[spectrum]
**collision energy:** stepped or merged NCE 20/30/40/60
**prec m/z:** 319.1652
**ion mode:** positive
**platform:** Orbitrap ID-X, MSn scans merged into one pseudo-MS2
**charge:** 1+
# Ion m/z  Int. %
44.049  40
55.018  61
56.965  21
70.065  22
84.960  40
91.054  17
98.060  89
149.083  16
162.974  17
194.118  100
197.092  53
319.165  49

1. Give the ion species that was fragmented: [M+H]+
2. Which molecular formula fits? C17H22N2O4
3. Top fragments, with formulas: 197.092 C9H13N2O3+, 194.118 C11H16NO2+, 98.060 C5H8NO+, 55.018 C3H3O+, 44.049 C2H6N+
4. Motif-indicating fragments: 91.054 = benzyl/tropylium
5. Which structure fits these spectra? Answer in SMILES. COc1cccc(C2CN(C(=O)C3CCCC(=O)N3)CCO2)c1
